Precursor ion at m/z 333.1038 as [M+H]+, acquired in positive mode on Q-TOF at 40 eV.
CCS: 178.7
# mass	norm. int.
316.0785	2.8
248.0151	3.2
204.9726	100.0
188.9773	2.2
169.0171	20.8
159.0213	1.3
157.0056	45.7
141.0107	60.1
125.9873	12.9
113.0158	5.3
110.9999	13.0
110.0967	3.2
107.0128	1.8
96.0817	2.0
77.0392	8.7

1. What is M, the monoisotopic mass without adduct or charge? 332.0961
2. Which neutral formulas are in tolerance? C14H21ClN2O3S (+1.2 ppm), C12H23ClFO5P (+2.9 ppm), C19H18ClFO2 (-4.3 ppm); 81 CHNOPSFCl formulas within 10 ppm
3. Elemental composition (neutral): C14H21ClN2O3S
4. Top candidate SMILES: c1cc(OC)c(Cl)cc1S(=O)(=O)N1CCCC(C(C)N)C1
